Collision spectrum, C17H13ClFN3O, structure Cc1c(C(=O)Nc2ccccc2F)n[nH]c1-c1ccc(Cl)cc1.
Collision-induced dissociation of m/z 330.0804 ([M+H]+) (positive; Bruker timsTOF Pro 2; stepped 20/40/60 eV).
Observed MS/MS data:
s, above 30% of base peak | 219.0335
m, 5-30% | 164.0270 / 137.0160 / 155.0615
w, below 5% | 156.0675 / 138.0132 / 102.0470 / 101.0393 / 237.0436
CCS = 177.2
